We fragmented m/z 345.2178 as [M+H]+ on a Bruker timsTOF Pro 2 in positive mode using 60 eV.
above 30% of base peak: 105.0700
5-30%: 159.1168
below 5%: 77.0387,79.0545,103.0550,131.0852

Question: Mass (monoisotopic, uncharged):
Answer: 344.2100
Question: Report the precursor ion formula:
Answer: C20H29N2O3+
Question: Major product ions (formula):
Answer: 159.1168 C12H15+; 105.0700 C8H9+; 79.0545 C6H7+; 77.0387 C6H5+
Question: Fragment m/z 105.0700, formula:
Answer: C8H9+
Question: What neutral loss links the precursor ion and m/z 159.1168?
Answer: C8H14N2O3
Question: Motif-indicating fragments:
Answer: 77.0387 = phenyl
Question: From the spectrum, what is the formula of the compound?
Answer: C20H28N2O3
Question: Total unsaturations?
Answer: 8
Question: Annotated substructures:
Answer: amide; benzene ring
Question: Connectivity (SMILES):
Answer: Cc1cccc(C2(C(=O)NCC3(C(N)=O)CCOCC3)CCCC2)c1
